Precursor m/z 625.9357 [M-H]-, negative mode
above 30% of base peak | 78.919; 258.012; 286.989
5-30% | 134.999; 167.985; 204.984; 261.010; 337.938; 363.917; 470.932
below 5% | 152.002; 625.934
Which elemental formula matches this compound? C24H17BrCl2FN3O5S. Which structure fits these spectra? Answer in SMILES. CCC(=O)NS(=O)(=O)c1ccc(NC(=O)Cc2ccc(Br)c(Oc3cc(Cl)cc(C#N)c3)c2F)c(Cl)c1. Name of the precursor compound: Elsulfavirine. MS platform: Orbitrap ID-X. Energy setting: NCE 30%.
